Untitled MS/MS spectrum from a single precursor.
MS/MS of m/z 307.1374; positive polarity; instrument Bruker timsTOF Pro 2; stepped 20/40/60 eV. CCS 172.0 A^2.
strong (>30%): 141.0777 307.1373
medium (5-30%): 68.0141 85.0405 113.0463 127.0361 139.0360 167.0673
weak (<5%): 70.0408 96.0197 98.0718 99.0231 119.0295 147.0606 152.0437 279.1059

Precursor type [M+H]+; M(neutral) = 307.1374 - 1.0073 = 306.1301 Da.
Within 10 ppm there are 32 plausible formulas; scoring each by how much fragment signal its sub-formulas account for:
C12H17F3N4O2 -0.8 ppm, 81%
C10H22N6OS2 +1.5 ppm, 73%
C15H16F2N4O +3.0 ppm, 86%
C12H20F2N4OS -8.1 ppm, 81%
Of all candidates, C15H16F2N4O explains the product ions best (+3.0 ppm, RDBE 9).
Which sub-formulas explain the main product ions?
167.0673 C10H9F2+, loss of C5H8N4O
141.0777 C5H9N4O+, loss of C10H8F2
139.0360 C8H5F2+, loss of C7H12N4O
127.0361 C7H5F2+, loss of C8H12N4O
119.0295 C8H4F+, loss of C7H13FN4O
113.0463 C3H5N4O+, loss of C12H12F2
96.0197 C3H2N3O+, loss of C12H15F2N
Identified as C(C)n1nncc1C(=O)NC1(c2ccc(F)cc2F)CCC1 (molecular formula C15H16F2N4O).
A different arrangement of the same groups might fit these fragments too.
